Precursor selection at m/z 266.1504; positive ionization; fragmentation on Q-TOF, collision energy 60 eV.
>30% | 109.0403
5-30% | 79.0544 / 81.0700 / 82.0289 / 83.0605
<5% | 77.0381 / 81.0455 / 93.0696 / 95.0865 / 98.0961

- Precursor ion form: [M+H]+
- Suggest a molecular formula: C13H19N3O3
- SMILES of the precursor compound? Cn1cc(C(=O)NC2(CC(=O)O)CCCCC2)cn1
- Give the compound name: 2-[1-(1-methyl-1H-pyrazole-4-amido)cyclohexyl]acetic acid
